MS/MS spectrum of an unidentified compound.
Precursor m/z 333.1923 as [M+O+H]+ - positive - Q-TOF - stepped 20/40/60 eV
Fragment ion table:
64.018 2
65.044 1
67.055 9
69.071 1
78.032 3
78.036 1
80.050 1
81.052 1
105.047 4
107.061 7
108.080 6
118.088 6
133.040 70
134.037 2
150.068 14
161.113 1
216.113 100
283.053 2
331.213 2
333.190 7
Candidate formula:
C17H24N4O2
Canonical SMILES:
COC1CCN(C2CCCC2NC(=O)c2ccc(C#N)n2C)C1
